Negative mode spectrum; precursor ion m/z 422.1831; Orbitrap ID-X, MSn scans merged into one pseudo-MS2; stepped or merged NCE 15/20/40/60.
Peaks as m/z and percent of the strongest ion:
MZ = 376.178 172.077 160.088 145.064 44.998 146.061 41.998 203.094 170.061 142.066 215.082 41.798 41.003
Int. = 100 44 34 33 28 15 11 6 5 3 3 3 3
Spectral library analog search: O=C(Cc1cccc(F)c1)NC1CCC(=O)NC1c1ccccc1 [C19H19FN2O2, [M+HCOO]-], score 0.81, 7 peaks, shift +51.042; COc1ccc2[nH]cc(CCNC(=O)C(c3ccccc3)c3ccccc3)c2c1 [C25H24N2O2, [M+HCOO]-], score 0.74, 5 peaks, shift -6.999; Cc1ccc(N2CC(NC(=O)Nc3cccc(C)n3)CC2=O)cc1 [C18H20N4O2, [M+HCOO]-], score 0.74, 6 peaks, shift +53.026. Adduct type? [M+HCOO]-. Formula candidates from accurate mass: C17H28FNO7 (-0.2 ppm), C21H23N5O2 (-0.7 ppm), C10H25F2N7O6 (+3.9 ppm); 29 CHNOPSFCl formulas within 5 ppm. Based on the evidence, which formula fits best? C21H23N5O2. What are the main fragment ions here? 376.178 C21H22N5O2-; 172.077 C11H10NO-; 160.088 C9H10N3-. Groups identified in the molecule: amide; lactam; benzene ring; pyridine; pyrazole. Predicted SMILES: Cc1nc2c(cc1C(=O)NC(C)c1ccc3c(c1)CCC(=O)N3)c(C)nn2C.
